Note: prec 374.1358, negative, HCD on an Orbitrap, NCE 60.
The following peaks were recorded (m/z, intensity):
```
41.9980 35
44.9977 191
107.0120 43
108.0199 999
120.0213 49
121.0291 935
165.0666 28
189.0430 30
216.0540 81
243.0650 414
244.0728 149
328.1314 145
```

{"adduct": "[M+HCOO]-", "neutral_losses": "CH2O2 (formic acid from the adduct) to 328.1314", "formula": "C17H19N3O4", "smiles": "COC(=O)c1ccc(C(=O)Nc2cnn(C3CCOCC3)c2)cc1"}
